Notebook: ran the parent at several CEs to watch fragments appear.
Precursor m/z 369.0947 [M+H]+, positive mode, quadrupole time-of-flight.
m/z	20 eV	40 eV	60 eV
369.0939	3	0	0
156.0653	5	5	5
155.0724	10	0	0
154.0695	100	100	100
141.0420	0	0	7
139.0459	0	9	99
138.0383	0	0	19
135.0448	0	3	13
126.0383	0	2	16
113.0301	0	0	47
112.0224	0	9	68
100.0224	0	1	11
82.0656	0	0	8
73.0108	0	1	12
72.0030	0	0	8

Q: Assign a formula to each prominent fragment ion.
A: 154.0695 C8H12NS+, 139.0459 C7H9NS+, 138.0383 C7H8NS+, 135.0448 C8H7O2+, 126.0383 C6H8NS+, 100.0224 C4H6NS+
Q: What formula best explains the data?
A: C16H20N2O4S2
Q: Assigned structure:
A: CCC(C)(NS(=O)(=O)Cc1cccc(C(=O)O)c1)c1nc(C)cs1
